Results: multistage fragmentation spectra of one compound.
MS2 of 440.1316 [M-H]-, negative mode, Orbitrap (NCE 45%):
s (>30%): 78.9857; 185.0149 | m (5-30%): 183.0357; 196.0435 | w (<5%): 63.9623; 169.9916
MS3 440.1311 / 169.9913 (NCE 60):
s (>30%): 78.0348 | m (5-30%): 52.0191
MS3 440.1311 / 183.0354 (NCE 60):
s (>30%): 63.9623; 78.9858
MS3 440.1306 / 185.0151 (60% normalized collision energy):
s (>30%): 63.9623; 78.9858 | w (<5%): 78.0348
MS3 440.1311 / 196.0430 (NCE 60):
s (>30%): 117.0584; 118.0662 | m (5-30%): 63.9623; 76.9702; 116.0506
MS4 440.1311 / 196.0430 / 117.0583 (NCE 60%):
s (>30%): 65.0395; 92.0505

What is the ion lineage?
C19H26N3O5S2-, minus C13H22N2O2S gives C6H4NO3S-
C19H26N3O5S2-, minus C11H17N2O3S gives C8H9NO2S-
C19H26N3O5S2-, minus C12H19N2O2S gives C7H7NO3S-
C19H26N3O5S2-, minus C10H16N2O3S gives C9H10NO2S-, minus CH3O2S gives C8H7N-
Proposed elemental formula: C19H27N3O5S2
What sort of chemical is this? Benzenoids > Benzene and substituted derivatives > Sulfanilides
2D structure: CN(CCOc1ccc(NS(C)(=O)=O)cc1)CCc1ccc(NS(C)(=O)=O)cc1
Which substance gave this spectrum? Dofetilide
